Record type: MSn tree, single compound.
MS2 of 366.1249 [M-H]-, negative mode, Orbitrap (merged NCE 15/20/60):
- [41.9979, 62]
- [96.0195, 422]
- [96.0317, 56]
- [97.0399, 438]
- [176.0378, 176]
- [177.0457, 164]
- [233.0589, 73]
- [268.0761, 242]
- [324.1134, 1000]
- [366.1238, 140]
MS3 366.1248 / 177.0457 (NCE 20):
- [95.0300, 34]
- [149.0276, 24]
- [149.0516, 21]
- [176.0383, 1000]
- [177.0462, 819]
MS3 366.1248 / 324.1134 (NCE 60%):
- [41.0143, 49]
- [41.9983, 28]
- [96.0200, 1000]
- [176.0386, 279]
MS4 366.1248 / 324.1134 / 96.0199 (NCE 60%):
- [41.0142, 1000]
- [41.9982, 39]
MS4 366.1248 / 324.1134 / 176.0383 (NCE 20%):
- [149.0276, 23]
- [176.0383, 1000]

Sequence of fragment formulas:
C20H17FN3O3-, minus C8H12FNO3 gives C12H5N2-
C20H17FN3O3-, minus C2H2O gives C18H15FN3O2-, minus C6H11FNO2 gives C12H4N2-
Q: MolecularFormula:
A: C20H18FN3O3
Q: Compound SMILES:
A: Cc1cc(NC(=O)C(Cc2ccccc2)NC(=O)c2ccc(F)cc2)no1
